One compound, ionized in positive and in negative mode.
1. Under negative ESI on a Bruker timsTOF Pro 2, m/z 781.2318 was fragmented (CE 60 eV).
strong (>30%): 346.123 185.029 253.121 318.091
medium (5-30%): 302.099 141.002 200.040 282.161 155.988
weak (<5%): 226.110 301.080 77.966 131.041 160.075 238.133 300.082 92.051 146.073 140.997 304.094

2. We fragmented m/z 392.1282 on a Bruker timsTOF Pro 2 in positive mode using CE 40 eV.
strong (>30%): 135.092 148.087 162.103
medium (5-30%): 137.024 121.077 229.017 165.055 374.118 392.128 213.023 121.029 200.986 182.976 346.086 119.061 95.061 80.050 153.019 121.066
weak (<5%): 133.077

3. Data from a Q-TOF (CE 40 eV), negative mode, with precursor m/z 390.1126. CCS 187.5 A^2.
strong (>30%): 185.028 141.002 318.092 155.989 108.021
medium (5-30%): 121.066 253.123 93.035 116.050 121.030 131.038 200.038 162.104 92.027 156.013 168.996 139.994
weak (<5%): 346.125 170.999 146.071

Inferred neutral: 391.1195 from 781.2318 as [2M-H]-, 391.1209 from 392.1282 as [M+H]+, 391.1199 from 390.1126 as [M-H]-
formula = C18H21N3O5S
fragments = from the [M+H]+ precursor, 162.103 C9H12N3+; 148.087 C8H10N3+; 137.024 C7H5O3+; 135.092 C8H11N2+; 121.077 C7H9N2+
smiles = CCOc1ccc(S(=O)(=O)N2CC=C(c3ccnn3C)CC2)cc1C(=O)O
name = 2-ethoxy-5-{[4-(1-methyl-1H-pyrazol-5-yl)-1,2,3,6-tetrahydropyridin-1-yl]sulfonyl}benzoic acid
